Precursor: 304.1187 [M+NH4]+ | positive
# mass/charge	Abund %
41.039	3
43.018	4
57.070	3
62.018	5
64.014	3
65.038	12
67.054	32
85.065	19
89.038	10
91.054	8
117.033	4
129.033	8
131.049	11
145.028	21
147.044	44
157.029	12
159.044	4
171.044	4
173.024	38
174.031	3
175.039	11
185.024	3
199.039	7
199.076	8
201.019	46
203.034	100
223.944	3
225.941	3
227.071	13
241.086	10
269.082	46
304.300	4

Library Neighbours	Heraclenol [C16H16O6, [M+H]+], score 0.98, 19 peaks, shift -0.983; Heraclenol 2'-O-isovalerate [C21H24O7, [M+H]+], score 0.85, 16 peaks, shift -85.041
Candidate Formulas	C9H14N6O3S (+0.2 ppm), C12H10F4N4 (+2.5 ppm), C16H14O5 (+2.6 ppm), C9H12ClFN8 (-3.1 ppm); 19 CHNOPSFCl formulas within 5 ppm
Formula	C16H14O5
Fragments	269.082 C16H13O4+, 203.034 C11H7O4+, 201.019 C11H5O4+
Class	Furanocoumarins
Smiles	CC1(C)OC1COc1c2occc2cc2ccc(=O)oc12
Name	Heraclenin
Instrument	Orbitrap ID-X
Collision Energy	stepped or merged NCE 20/30/60
